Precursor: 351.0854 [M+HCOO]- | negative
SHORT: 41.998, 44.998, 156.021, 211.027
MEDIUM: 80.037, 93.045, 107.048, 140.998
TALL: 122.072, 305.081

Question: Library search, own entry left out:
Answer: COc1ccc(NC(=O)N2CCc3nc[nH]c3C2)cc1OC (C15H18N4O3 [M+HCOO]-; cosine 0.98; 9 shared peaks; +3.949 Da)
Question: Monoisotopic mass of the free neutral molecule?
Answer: 306.0884
Question: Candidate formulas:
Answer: C13H19ClO6 (+0.6 ppm), C11H19Cl2F3N2 (-1.8 ppm), C9H17F3N2O4S (+3.5 ppm), C14H15ClN4O2 (-3.8 ppm); 36 CHNOPSFCl formulas within 5 ppm
Question: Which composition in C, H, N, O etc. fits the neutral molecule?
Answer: C14H15ClN4O2
Question: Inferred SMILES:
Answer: COc1ccc(Cl)cc1NC(=O)N1CCc2nc[nH]c2C1
Question: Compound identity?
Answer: N-(5-CHLORO-2-METHOXYPHENYL)-1H,4H,5H,6H,7H-IMIDAZO[4,5-C]PYRIDINE-5-CARBOXAMIDE
Question: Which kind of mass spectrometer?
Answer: Orbitrap ID-X
Question: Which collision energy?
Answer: merged NCE 15/20/60
